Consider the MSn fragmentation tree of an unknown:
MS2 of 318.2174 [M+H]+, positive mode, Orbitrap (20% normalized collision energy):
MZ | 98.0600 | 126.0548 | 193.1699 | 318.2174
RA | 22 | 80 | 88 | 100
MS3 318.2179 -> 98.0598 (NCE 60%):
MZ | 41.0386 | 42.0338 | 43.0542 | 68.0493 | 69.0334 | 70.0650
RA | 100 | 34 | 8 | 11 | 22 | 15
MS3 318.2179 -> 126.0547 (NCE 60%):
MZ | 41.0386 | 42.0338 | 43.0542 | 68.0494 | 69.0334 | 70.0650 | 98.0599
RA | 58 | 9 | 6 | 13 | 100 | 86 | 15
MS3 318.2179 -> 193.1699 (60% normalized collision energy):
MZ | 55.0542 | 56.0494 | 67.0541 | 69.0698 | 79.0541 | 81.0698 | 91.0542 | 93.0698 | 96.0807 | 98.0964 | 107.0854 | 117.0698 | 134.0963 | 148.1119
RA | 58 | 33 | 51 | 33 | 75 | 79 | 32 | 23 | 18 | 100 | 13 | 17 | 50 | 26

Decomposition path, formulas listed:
C18H28N3O2+ -(C13H20N2O)-> C5H8NO+
C18H28N3O2+ -(C12H20N2)-> C6H8NO2+
C18H28N3O2+ -(C6H7NO2)-> C12H21N2+
Question: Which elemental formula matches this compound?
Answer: C18H27N3O2
Question: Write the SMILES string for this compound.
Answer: O=C1CCCN1CC(=O)N1N=C2CCCCC2C12CCCCC2
